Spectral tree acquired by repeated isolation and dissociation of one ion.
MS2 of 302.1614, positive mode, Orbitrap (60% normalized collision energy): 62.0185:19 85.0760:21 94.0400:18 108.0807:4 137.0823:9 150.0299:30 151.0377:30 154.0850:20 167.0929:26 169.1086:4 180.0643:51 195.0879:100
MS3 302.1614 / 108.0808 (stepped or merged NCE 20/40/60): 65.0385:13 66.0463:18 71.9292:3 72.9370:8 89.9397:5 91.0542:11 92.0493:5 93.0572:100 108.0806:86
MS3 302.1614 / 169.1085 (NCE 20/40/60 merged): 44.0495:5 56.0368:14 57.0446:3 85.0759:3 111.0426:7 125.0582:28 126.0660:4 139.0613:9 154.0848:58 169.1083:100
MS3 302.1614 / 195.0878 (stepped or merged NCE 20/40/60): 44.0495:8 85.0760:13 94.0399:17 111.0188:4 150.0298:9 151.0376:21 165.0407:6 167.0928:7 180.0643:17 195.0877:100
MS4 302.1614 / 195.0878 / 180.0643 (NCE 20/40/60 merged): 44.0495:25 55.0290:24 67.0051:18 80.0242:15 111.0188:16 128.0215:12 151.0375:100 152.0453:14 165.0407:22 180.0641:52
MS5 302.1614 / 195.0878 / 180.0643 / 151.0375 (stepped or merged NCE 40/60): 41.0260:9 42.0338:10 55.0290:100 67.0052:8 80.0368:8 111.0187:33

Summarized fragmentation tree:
C15H20N5O2+, minus C8H10N4O2 gives C7H10N+
C15H20N5O2+, minus C8H7NO gives C7H13N4O+
C15H20N5O2+, minus C7H9N gives C8H11N4O2+, minus CH3 gives C7H8N4O2+, minus CH3N gives C6H5N3O2+
adduct	[M+H]+
formula	C15H19N5O2
smiles	COc1ncc(NC(=O)Nc2cccc(C)c2)c(N(C)C)n1
